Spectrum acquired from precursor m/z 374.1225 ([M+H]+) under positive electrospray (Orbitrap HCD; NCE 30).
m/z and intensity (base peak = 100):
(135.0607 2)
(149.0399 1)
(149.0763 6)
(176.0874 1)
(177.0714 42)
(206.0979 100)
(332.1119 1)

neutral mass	373.1148
formula	C20H20FNO3S
fragments	206.0979 C12H13FNO+; 177.0714 C11H10FO+; 149.0763 C10H10F+
smiles	C1(C(=O)C(c2ccccc2F)N2CCc3sc(OC(C)=O)cc3C2)CC1
name	Prasugrel
